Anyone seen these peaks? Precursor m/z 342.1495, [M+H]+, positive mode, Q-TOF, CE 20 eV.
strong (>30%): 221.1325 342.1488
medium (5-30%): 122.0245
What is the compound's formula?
C15H23N3O4S
Predicted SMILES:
CCCCS(=O)(=O)N1CCCN(C(=O)c2cccnc2O)CC1
Proposed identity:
3-[4-(butane-1-sulfonyl)-1,4-diazepane-1-carbonyl]pyridin-2-ol
